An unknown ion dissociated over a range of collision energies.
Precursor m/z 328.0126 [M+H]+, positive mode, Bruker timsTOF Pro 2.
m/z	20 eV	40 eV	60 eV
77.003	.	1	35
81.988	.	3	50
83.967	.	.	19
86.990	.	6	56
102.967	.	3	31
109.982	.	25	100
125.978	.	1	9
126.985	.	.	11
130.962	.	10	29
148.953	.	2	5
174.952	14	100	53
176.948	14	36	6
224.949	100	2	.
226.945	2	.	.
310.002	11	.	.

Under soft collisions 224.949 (C6H3F2O3S2+) leads; under hard collisions 109.982 (C5H2OS+) leads.
1. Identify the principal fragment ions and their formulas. 310.002 C10H10F2NO4S2+; 224.949 C6H3F2O3S2+; 176.948 C5H2FO2S2+; 174.952 C5H3O3S2+; 130.962 C4H3OS2+; 109.982 C5H2OS+; 102.967 C3H3S2+; 81.988 C4H2S+
2. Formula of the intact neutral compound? C10H11F2NO5S2
3. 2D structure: O=C(O)CCCNC(=O)c1sccc1S(=O)(=O)C(F)F
